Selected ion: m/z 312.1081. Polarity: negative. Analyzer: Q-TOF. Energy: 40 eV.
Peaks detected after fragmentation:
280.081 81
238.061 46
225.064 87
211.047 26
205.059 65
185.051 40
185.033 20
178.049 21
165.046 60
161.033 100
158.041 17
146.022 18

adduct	[M-H]-
formula	C13H14F3N5O
name	2-[(3S,4S)-3-methoxy-4-(1H-1,2,3-triazol-4-yl)pyrrolidin-1-yl]-5-(trifluoromethyl)pyridine
smiles	COC1CN(c2ccc(C(F)(F)F)cn2)CC1c1c[nH]nn1
